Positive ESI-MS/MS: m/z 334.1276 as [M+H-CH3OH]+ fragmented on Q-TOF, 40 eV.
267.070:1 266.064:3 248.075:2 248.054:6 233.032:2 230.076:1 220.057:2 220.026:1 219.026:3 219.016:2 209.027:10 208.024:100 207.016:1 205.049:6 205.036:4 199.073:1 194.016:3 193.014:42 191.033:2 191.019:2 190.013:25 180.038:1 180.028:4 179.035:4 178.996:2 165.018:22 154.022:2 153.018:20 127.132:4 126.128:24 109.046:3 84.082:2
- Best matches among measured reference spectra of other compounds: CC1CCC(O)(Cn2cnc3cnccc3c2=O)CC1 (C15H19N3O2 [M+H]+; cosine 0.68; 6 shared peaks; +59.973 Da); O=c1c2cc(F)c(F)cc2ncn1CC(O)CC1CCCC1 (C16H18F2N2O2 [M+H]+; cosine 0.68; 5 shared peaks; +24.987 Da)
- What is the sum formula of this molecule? C19H24FNO3S
- Exercise: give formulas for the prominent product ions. 266.064 C16H12NOS+, 248.054 C13H11FNOS+, 208.024 C10H7FNOS+, 205.036 C11H8FNS+, 190.013 C10H5FNS+, 165.018 C9H6FS+, 153.018 C8H6FS+, 126.128 C8H16N+
- Suggested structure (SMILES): COCc1c(C(=O)N(CC2CCC2)C(C)CO)sc2cccc(F)c12
